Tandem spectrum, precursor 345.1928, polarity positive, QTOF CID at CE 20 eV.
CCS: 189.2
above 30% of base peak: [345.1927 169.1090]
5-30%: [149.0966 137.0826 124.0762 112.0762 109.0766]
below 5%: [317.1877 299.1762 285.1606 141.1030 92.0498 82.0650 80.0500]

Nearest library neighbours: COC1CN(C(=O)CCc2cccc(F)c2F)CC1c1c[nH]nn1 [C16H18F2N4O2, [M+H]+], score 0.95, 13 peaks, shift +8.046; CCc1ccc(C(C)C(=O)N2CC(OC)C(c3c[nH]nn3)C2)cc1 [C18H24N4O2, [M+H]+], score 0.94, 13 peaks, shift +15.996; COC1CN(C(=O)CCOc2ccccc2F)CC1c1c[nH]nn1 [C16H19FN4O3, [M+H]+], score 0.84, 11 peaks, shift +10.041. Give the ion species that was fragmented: [M+H]+. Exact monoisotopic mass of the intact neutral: 344.1848. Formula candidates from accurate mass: C9H26FN8O3P (+1.7 ppm), C18H24N4O3 (+2.0 ppm), C16H29N2O4P (-2.8 ppm); 43 CHNOPSFCl formulas within 10 ppm. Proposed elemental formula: C18H24N4O3. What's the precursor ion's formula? C18H25N4O3+. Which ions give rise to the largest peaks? 169.1090 C7H13N4O+, 149.0966 C10H13O+, 137.0826 C6H9N4+, 124.0762 C7H10NO+, 112.0762 C6H10NO+, 80.0500 C5H6N+. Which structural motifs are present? amide; methoxy; benzene ring; pyrrolidine. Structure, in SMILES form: CCCOc1cccc(CC(=O)N2CC(OC)C(c3c[nH]nn3)C2)c1.
